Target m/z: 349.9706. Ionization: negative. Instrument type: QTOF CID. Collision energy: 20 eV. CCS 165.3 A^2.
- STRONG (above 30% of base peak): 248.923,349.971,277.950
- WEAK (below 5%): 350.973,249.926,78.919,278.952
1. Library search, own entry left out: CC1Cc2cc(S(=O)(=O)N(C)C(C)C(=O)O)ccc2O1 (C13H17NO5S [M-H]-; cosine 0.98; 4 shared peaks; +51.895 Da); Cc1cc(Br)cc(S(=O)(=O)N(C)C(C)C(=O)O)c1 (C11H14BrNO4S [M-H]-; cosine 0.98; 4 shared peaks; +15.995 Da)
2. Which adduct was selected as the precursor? [M-H]-
3. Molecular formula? C11H14BrNO5S
4. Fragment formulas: 277.950 C8H9BrNO3S-, 248.923 C7H6BrO3S-
5. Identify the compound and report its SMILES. COc1cc(Br)cc(S(=O)(=O)N(C)C(C)C(=O)O)c1
